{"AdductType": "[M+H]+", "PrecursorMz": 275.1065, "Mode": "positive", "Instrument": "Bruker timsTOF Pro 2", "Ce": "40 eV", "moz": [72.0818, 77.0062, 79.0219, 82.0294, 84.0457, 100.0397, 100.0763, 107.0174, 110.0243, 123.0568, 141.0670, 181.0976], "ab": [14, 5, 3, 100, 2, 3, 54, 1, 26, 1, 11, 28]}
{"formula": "C11H18N2O4S", "smiles": "CCS(=O)(=O)CC(C)N(C)C(=O)c1cc(C)no1"}
